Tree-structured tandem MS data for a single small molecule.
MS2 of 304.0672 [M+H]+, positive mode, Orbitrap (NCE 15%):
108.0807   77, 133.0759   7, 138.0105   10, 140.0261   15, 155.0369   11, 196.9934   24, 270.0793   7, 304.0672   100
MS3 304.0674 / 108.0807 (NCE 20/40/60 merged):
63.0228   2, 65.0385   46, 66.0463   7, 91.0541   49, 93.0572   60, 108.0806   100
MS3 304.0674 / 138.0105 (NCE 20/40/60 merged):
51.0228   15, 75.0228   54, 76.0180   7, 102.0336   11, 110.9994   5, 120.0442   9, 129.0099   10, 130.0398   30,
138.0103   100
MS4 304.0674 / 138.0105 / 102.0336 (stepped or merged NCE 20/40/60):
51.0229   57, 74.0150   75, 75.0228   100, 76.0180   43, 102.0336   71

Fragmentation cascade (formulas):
C15H15ClN3S+, minus C8H5ClN2S gives C7H10N+
C15H15ClN3S+, minus C8H10N2S gives C7H5ClN+, minus ClH gives C7H4N+
Formula	C15H14ClN3S
Name	2-chlorobenzaldehyde N-(4-methylphenyl)thiosemicarbazone
Smiles	Cc1ccc(NC(=S)NN=Cc2ccccc2Cl)cc1
